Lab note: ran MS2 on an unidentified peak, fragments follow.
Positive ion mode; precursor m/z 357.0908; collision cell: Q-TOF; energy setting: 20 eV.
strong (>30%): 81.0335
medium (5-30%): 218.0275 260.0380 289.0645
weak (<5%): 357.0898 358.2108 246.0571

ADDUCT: [M+H]+
FORMULA: C18H16N2O4S
SMILES: O=C(CCN1c2cccc3cccc(c23)S1(=O)=O)NCc1ccco1
